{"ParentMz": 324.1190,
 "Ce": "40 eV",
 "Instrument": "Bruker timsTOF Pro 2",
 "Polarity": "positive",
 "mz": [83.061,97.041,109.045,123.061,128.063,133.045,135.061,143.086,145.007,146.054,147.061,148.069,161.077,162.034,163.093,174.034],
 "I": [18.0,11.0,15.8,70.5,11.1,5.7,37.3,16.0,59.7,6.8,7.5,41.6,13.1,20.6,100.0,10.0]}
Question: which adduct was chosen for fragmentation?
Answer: [M+H]+
Question: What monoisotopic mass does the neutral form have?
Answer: 323.1104
Question: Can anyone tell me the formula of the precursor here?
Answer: C15H19FN3O2S+
Question: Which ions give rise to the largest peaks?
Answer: 163.093 C11H12F+, 145.007 C4H5N2O2S+, 123.061 C8H8F+
Question: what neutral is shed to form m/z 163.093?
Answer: C4H7N3O2S
Question: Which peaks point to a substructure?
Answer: 109.045 = fluorobenzyl
Question: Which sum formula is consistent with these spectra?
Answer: C15H18FN3O2S
Question: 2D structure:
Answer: Cc1cc(F)ccc1C1CCCN1S(=O)(=O)c1ccnn1C
